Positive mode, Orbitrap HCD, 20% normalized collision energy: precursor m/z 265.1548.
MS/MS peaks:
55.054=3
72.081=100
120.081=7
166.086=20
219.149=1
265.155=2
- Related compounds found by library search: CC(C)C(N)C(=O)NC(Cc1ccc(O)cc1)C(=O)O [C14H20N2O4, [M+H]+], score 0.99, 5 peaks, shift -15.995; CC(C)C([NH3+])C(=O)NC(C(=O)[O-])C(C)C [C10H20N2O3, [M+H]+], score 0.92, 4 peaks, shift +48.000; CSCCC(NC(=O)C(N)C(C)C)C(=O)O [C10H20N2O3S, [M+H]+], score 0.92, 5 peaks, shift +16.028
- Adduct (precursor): [M+H]+
- Give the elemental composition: C14H20N2O3
- Write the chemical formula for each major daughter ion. 166.086 C9H12NO2+; 120.081 C8H10N+; 72.081 C4H10N+
- Any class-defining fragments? 120.081 = phenylalanine immonium; 72.081 = valine immonium
- Compound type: Carboxylic acids and derivatives / Amino acids, peptides, and analogues
- Translate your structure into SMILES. CC(C)C(N)C(=O)NC(Cc1ccccc1)C(=O)O
- Give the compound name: H-val-phe-oh
